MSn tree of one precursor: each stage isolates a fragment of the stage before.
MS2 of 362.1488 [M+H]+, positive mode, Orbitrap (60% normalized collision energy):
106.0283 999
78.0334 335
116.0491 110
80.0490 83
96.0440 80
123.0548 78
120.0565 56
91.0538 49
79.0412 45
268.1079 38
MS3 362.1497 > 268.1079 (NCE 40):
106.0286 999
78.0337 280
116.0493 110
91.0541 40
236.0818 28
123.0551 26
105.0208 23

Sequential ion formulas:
C21H20N3O3+ -(C6H6O)-> C15H14N3O2+
1. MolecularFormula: C21H19N3O3
2. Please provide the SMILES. COc1ccc(C=NNC(=O)c2cccnc2)cc1COc1ccccc1
